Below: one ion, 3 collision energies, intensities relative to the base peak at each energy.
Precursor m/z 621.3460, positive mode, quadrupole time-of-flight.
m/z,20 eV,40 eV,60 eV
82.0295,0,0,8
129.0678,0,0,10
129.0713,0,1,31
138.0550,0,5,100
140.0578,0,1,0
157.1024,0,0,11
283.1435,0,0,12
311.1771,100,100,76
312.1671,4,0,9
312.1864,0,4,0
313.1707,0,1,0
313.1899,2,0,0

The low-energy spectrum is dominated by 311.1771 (C19H23N2O2+), the high-energy spectrum by 138.0550 (C7H8NO2+).
Give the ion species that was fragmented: [2M+H]+
Determine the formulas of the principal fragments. 311.1771 C19H23N2O2+; 157.1024 C12H13+; 138.0550 C7H8NO2+; 129.0713 C10H9+
MolecularFormula: C19H22N2O2
What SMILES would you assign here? CCc1onc(C)c1C(=O)N1Cc2ccccc2C2(CCC2)C1
